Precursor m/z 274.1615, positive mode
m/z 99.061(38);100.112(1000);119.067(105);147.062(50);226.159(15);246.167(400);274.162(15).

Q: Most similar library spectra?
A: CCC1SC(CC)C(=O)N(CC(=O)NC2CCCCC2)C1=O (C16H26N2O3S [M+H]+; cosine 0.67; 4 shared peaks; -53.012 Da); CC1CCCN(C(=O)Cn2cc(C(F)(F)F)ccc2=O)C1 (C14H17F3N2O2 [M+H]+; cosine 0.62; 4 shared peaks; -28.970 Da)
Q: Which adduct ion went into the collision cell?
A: [M+H-NH3]+
Q: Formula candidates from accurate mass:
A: C14H24F2N2O2 (+0.6 ppm), C17H23FN2O (+4.6 ppm), C20H22N2 (+8.5 ppm), C12H23F5N2 (+9.1 ppm); 13 CHNOPSFCl formulas within 10 ppm
Q: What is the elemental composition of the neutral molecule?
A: C14H24F2N2O2
Q: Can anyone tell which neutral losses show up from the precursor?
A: CO (carbon monoxide) to 246.167
Q: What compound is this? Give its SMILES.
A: CCC(NC(=O)C1CCC(F)(F)CC1)(C(N)=O)C(C)C
Q: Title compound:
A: 2-[(4,4-difluorocyclohexyl)formamido]-2-ethyl-3-methylbutanamide
Q: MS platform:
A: Bruker timsTOF Pro 2
Q: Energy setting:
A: 20 eV
Q: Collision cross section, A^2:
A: 160.3
